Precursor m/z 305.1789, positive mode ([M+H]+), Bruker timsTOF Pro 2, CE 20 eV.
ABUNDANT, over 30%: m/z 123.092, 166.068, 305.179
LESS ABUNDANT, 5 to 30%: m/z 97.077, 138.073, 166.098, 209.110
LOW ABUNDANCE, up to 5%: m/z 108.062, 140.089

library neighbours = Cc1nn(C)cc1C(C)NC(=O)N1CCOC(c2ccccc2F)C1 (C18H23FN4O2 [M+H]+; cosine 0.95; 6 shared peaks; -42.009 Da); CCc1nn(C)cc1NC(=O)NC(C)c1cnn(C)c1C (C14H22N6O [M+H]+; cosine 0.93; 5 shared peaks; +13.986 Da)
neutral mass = 304.1711
candidate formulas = C15H26ClFN2O (-0.5 ppm), C13H22F2N4O2 (+1.8 ppm), C16H21FN4O (+5.5 ppm), C15H25FO5 (+9.9 ppm); 16 CHNOPSFCl formulas within 10 ppm
formula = C13H22F2N4O2
fragments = 209.110 C8H15F2N2O2+; 166.068 C6H10F2NO2+; 140.089 C5H12F2NO+; 138.073 C5H10F2NO+; 123.092 C7H11N2+; 97.077 C5H9N2+
groups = methoxy; urea; pyrazole
smiles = n1c(C)c(C(C)NC(=O)N(CCOC)CC(F)F)cn1C
